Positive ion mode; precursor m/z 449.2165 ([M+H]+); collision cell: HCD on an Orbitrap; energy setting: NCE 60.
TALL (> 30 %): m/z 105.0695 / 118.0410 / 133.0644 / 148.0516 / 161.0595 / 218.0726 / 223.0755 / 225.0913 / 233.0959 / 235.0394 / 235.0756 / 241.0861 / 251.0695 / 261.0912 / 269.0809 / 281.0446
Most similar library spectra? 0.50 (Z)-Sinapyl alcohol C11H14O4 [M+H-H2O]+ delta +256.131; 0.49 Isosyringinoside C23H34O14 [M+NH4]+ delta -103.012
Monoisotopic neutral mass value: 448.2097
What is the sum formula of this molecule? C24H32O8
Is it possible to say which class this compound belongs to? Organic oxygen compounds / Organooxygen compounds
Identify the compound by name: Asatone
Candidate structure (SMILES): C=CCC1=CC2(OC)C(=O)C(OC)(OC)C1C1C(OC)(OC)C(=O)C(OC)=CC12CC=C
Note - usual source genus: Asarum
